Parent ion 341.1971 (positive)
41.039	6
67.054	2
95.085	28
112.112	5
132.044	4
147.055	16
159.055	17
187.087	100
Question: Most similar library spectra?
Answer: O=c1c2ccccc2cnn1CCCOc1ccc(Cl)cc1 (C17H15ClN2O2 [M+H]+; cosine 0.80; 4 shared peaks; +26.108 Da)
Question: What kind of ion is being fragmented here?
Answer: [M+H]+
Question: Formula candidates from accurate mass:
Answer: C15H29FO7 (+0.3 ppm), C19H24N4O2 (-0.3 ppm), C14H24F4N4O (+3.5 ppm), C12H21FN10O (+4.2 ppm); 18 CHNOPSFCl formulas within 5 ppm
Question: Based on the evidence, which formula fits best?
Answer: C19H24N4O2
Question: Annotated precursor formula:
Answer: C19H25N4O2+
Question: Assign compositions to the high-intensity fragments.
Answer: 187.087 C11H11N2O+, 159.055 C9H7N2O+, 147.055 C8H7N2O+, 112.112 C7H14N+, 95.085 C7H11+, 41.039 C3H5+
Question: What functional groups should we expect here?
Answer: urea; benzene ring
Question: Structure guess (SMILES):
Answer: CC(Cn1ncc2ccccc2c1=O)NC(=O)NC1CC2CCC1C2
Question: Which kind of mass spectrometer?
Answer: Orbitrap ID-X
Question: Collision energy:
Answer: 60% (normalized)
